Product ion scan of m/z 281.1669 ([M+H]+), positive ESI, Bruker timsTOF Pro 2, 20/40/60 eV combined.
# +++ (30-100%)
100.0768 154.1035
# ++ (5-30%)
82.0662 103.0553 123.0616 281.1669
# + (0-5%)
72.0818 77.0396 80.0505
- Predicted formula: C15H21FN2O2
- SMILES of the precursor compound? N(C)(CCc1ccc(F)cc1)C(=O)C1NCCOC1C
